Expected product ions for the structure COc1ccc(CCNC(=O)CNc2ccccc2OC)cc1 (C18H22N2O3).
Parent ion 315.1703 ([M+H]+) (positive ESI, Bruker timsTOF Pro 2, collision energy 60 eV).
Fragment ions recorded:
faint: [79.055 [C6H7+] 91.055 [C7H7+] 93.034 [C6H5O+] 103.055 [C8H7+] 105.071 [C8H9+] 106.066 [C7H8N+] 135.081 [C9H11O+]]
moderate: [77.039 [C6H5+] 93.058 [C6H7N+] 136.077 [C8H10NO+]]
intense: [120.045 [C7H6NO+] 121.052 [C7H7NO+]]
Collision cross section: 173.3
